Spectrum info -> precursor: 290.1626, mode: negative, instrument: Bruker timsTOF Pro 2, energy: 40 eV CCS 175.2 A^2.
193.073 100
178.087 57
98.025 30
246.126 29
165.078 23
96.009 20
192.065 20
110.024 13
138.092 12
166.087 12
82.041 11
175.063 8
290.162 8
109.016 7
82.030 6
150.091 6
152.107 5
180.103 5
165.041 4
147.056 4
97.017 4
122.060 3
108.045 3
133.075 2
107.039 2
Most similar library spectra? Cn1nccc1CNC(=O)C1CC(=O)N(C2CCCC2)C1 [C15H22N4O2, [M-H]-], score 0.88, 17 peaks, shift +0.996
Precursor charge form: [M-H]-
Neutral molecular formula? C14H21N5O2
What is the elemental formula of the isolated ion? C14H20N5O2-
Annotated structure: Cn1nncc1CNC(=O)C1CC(=O)N(C2CCCC2)C1
